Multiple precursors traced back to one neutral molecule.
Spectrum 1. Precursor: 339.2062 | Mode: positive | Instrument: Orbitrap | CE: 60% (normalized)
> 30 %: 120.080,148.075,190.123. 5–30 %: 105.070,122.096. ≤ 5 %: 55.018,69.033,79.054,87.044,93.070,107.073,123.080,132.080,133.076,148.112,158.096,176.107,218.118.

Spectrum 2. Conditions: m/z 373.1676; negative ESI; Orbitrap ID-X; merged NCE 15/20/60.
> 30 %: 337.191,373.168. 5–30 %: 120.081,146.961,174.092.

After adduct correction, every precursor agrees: 338.1989 from 339.2062 as [M+H]+, 338.1982 from 373.1676 as [M+Cl]-.
1. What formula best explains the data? C21H26N2O2
2. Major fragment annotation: from the [M+H]+ precursor, 190.123 C12H16NO+, 148.075 C9H10NO+, 122.096 C8H12N+, 120.080 C8H10N+, 105.070 C8H9+
3. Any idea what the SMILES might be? Cc1ccc(NC(=O)CCCC(=O)Nc2ccc(C)c(C)c2)cc1C
